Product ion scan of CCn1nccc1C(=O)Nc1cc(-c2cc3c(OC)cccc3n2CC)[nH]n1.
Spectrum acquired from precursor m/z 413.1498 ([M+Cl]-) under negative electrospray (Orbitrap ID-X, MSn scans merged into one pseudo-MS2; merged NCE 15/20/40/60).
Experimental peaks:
> 41.9982,3
> 67.0298,5
> 155.0370,3
> 181.0399,3
> 182.0477,9
> 195.0554,5
> 237.0406,9
> 238.0485,73
> 251.0562,21
> 253.0718,5
> 266.0795,63
> 281.1030,71
> 334.1166,2
> 362.1479,24
> 377.1713,100
